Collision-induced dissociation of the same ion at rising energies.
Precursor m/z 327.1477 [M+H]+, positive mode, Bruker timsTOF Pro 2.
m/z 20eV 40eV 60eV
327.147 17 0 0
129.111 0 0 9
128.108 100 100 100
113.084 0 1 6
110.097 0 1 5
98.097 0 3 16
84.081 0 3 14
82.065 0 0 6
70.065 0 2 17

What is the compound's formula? C16H23ClN2O3
Which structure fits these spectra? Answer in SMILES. c1(OC)cc(Cl)c(C)cc1NC(=O)C(C)N1CCOC(C)C1
Which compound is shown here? N-(4-chloro-2-methoxy-5-methylphenyl)-2-(2-methylmorpholin-4-yl)propanamide
